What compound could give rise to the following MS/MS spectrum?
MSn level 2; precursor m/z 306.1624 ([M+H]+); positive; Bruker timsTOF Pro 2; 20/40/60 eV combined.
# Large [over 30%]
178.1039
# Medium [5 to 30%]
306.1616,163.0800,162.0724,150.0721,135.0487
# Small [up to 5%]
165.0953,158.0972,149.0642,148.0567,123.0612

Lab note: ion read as [M+H]+, so M = 306.1624 - 1.0073 = 305.1551 Da.
Of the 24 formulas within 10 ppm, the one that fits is C16H20FN3O2 (+3.8 ppm, RDBE 8).
Assign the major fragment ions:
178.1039 C11H13FN+, loss of C5H8N2O2
163.0800 C10H10FN+, loss of C6H11N2O2
162.0724 C10H9FN+, loss of C6H12N2O2
150.0721 C9H9FN+, loss of C7H12N2O2
135.0487 C8H6FN+, loss of C8H15N2O2
Fragment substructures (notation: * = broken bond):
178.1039 *CN1CCCc2c(C)ccc(F)c21
163.0800 *N1CCCc2c(C)ccc(F)c21
162.0724 *N1CCCc2c(C)ccc(F)c21
150.0721 *c1ccc(F)c2c1CCCN2*
Everything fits Cc1ccc(F)c2c1CCCN2CC(=O)N1CCNC(=O)C1, a C16H20FN3O2 molecule.
